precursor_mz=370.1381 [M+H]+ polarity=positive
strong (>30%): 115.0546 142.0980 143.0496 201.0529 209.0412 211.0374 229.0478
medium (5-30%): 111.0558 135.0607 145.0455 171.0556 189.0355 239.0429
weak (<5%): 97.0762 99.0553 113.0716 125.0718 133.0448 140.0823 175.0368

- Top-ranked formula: C17H18F3N3O3
- Determine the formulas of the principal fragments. 143.0496 C10H7O+; 142.0980 C6H12N3O+; 115.0546 C9H7+
- Interpret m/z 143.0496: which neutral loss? C7H12F3N3O2
- Name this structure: 7-{2-[4-(trifluoromethoxy)phenyl]cyclopropanecarbonyl}-octahydroimidazo[1,5-a]pyrazin-3-one
- Assigned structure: FC(F)(F)Oc1ccc(C2CC2C(=O)N2CCN3C(=O)NCC3C2)cc1
- MS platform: Bruker timsTOF Pro 2
- CE: 40 eV
- Collision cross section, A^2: 187.7
